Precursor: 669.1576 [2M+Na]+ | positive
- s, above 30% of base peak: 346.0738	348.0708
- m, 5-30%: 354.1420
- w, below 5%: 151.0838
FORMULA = C15H15ClFN3O2
GROUPS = amide; benzene ring; indole; pyrrolidine; aryl fluoride; aryl chloride
SMILES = CNC(=O)C1CCCN1C(=O)c1[nH]c2ccc(F)cc2c1Cl
INSTRUMENT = Bruker timsTOF Pro 2
COLLISION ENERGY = stepped 20/40/60 eV
CCS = 239.5
